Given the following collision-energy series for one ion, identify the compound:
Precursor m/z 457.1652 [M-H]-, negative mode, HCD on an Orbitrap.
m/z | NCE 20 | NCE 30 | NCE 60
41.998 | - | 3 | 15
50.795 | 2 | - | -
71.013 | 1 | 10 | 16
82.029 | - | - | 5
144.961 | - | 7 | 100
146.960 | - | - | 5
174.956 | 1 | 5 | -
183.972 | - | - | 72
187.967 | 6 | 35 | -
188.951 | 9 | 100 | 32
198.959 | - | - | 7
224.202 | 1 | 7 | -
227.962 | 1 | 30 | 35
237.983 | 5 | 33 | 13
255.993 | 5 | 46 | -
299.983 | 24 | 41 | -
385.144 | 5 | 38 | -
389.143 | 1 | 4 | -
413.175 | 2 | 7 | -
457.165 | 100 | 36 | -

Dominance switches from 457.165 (C22H31Cl2N2O4-) to 144.961 (C6H3Cl2-) across the collision energy range.
Question: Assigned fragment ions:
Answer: 385.144 C19H27Cl2N2O2-, 299.983 C12H8Cl2NO4-, 255.993 C11H8Cl2NO2-, 237.983 C11H6Cl2NO-, 227.962 C9H4Cl2NO2-, 187.967 C7H4Cl2NO-, 183.972 C8H4Cl2N-, 144.961 C6H3Cl2-
Question: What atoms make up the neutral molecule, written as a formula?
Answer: C22H32Cl2N2O4
Question: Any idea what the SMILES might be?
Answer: CCCCCN(CCCCC)C(=O)C(CCC(=O)O)NC(=O)c1ccc(Cl)c(Cl)c1
Question: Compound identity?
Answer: Lorglumide
